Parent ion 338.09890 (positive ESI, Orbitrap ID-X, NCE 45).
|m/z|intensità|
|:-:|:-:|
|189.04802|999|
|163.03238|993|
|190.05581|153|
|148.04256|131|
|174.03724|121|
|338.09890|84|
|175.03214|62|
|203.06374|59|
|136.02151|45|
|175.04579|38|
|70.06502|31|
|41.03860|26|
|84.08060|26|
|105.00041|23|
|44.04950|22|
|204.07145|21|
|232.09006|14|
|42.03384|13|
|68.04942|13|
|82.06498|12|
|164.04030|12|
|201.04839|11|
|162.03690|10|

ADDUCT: [M+H]+
FORMULA: C15H19N3O2S2
SMILES: CN(CC1CN(c2nc3ccccc3s2)C1)S(=O)(=O)C1CC1
NAME: N-{[1-(1,3-benzothiazol-2-yl)azetidin-3-yl]methyl}-N-methylcyclopropanesulfonamide
